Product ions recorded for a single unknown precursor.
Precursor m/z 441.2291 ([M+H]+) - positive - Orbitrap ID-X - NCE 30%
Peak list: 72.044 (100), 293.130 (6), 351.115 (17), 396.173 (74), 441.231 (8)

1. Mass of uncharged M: 440.2212
2. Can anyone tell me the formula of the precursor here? C27H29N4O2+
3. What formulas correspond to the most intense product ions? 396.173 C25H22N3O2+; 351.115 C23H15N2O2+; 72.044 C3H6NO+
4. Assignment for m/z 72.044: C3H6NO+
5. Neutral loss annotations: C2H7N (dimethylamine or ethylamine) to 396.173
6. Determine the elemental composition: C27H28N4O2
7. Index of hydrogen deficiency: 16
8. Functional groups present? amide; phenol; tertiary amine; benzene ring; indole
9. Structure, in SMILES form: CN(C)Cc1cccc(N=C(c2ccccc2)c2c(O)[nH]c3cc(C(=O)N(C)C)ccc23)c1
